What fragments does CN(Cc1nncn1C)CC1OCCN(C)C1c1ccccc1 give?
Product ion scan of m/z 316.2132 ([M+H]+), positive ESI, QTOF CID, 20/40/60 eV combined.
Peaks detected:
strong, over 30%: 233.166 [C14H21N2O+]; 316.214 [C17H26N5O+]. medium, 5 to 30%: 96.057 [C4H6N3+]; 117.071 [C9H9+]; 118.067 [C8H8N+]; 139.099 [C6H11N4+]; 146.097 [C10H12N+]; 188.108 [C12H14NO+]. weak, up to 5%: 91.056 [C7H7+]; 115.055 [C9H7+]; 134.098 [C9H12N+].
